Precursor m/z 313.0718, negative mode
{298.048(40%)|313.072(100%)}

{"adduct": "[M-H]-", "formula": "C17H14O6", "smiles": "COc1ccc(-c2cc(=O)c3c(O)c(OC)c(O)cc3o2)cc1", "name": "Pectolinarigenin", "instrument": "Orbitrap ID-X", "collision_energy": "NCE 20"}
